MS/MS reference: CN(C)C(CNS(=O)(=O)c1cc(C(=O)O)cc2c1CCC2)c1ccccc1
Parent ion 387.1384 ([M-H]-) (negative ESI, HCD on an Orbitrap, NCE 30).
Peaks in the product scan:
227.085:100 C10H15N2O2S-
343.148:86 C19H23N2O2S-
181.032:69 C9H9O2S-
387.138:17 C20H23N2O4S-
196.043:17 C9H10NO2S-
64.970:5 HO2S-
180.024:2 C9H8O2S-
